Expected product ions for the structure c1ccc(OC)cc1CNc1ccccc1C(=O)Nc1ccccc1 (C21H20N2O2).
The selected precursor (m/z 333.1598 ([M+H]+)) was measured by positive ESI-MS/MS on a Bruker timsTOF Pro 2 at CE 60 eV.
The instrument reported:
     mass  Int. (%)       Ion
=============================
   65.039        10     C5H5+
   77.039        44     C6H5+
   78.046        25     C6H6+
   91.055       100     C7H7+
   92.050         7    C6H6N+
  104.050         8    C7H6N+
  105.034         6    C7H5O+
  106.042        12    C7H6O+
  120.045         5   C7H6NO+
  121.066        94    C8H9O+
  132.045        19   C8H6NO+
  152.063         6
  168.082         6  C12H10N+
  179.073         4   C13H9N+
  180.082        16  C13H10N+
  181.065         6   C13H9O+
  196.076        17 C13H10NO+
  209.083         6 C14H11NO+
  224.072         4 C14H10NO2+
  225.078         3 C14H11NO2+
Ion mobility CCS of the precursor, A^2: 180.6
